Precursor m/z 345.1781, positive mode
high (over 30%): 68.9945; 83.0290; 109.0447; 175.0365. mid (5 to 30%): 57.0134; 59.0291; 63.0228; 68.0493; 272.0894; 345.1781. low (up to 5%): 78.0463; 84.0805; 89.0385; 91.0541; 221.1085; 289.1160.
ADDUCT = [M+H]+
NEUTRAL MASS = 344.1712
CANDIDATE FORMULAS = C17H23F3N2O2 (-1.0 ppm), C12H29N2O7P (-1.2 ppm), C14H30ClFN2O2S (+2.2 ppm), C12H29FN4O2S2 (-2.2 ppm), C14H24N4O6 (+3.6 ppm); 22 CHNOPSFCl formulas within 5 ppm
FORMULA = C17H23F3N2O2
FRAGMENTS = 272.0894 C13H13F3NO2+, 175.0365 C8H6F3O+, 68.9945 CF3+, 68.0493 C4H6N+, 63.0228 C5H3+
SMILES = CC(C)(C)NC(=O)C1CCN(Cc2ccc(OC(F)(F)F)cc2)C1
NAME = N-tert-butyl-1-{[4-(trifluoromethoxy)phenyl]methyl}pyrrolidine-3-carboxamide
INSTRUMENT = Orbitrap ID-X, MSn scans merged into one pseudo-MS2
COLLISION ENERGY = merged NCE 20/40/45/60
